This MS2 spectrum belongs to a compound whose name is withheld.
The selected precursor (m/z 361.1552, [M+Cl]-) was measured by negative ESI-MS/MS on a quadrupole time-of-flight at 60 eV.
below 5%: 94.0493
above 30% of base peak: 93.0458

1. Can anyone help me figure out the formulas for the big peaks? 93.0458 C5H5N2-
2. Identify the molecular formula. C17H22N6O
3. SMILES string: CCc1cc(N2CCC(NC(=O)Nc3cccnc3)CC2)ncn1
